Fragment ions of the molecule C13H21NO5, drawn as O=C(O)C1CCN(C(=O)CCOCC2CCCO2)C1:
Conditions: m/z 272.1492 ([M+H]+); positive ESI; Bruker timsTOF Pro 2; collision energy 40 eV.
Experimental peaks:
mz	Rel. Int.	annotation
98.0602	100	C5H8NO+
170.0819	80	C8H12NO3+
116.0709	79	C5H10NO2+
70.0653	71	C4H8N+
142.0503	62	C6H8NO3+
85.0648	27	C5H9O+
124.0397	19	C6H6NO2+
114.0552	19	C5H8NO2+
142.0868	18	C7H12NO2+
96.0444	16	C5H6NO+
67.0545	14	C5H7+
69.0336	10	C4H5O+
68.0496	6	C4H6N+
96.0810	4	C6H10N+
188.0929	3	C8H14NO4+
78.0335	3	C5H4N+
87.0440	2	C4H7O2+
82.0296	2	C4H4NO+
71.0494	2	C4H7O+
99.0444	2	C5H7O2+
CCS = 159.9
